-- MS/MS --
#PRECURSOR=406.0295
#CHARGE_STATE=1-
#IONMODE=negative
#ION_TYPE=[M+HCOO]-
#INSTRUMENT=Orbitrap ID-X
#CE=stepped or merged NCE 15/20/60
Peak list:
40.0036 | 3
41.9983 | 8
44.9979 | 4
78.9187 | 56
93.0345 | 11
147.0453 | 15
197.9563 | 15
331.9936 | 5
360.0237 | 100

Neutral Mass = 361.0314
Formula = C17H16BrNO3
Groups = amide, alcohol, benzene ring, aryl bromide
Smiles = OC1(CNC(=O)c2cccc(Br)c2)CCOc2ccccc21
